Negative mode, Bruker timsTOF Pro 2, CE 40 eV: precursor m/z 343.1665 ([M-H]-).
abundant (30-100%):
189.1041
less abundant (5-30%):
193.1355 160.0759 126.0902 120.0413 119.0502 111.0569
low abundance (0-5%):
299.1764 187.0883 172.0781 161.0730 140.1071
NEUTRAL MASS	344.1736
PRECURSOR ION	C19H23N2O4-
FRAGMENTS	193.1355 C11H17N2O-, 189.1041 C11H13N2O-, 160.0759 C10H10NO-, 119.0502 C8H7O-, 111.0569 C5H7N2O-
FORMULA	C19H24N2O4
RDBE	9
GROUPS	carboxylic acid, amide, benzene ring, pyrrolidine
SMILES	O=C(O)c1cccc(C(=O)NC2CCN(C(=O)C3CCCCC3)C2)c1
